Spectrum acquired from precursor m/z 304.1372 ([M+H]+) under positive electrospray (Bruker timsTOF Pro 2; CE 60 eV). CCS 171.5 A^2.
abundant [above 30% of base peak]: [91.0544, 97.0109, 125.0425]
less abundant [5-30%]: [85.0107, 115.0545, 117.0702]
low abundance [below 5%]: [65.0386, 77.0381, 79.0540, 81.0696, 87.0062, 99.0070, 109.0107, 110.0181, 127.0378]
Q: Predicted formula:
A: C17H21NO2S
Q: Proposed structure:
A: CC(C)(C(=O)NCC(O)Cc1ccccc1)c1cccs1
